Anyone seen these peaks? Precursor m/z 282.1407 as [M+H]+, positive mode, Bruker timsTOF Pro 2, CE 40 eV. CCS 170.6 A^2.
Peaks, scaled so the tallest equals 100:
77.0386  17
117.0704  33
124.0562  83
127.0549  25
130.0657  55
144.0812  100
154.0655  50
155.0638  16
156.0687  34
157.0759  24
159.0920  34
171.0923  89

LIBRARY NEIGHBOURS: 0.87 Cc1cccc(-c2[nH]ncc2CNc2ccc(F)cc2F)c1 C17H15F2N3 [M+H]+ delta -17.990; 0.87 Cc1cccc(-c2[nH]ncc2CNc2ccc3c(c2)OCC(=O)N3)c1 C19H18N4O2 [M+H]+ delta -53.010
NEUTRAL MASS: 281.1328
FORMULA: C17H16FN3
SMILES: Cc1ccc(-c2n[nH]cc2CNc2ccccc2F)cc1
